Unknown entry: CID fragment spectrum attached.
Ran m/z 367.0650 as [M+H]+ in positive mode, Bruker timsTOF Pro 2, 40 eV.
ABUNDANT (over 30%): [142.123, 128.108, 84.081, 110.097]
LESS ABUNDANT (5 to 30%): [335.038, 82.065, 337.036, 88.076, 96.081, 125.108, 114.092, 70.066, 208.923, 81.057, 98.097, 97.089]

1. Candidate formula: C14H20Cl2N2O3S
2. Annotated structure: COCCN1CCCC1CNS(=O)(=O)c1c(Cl)cccc1Cl
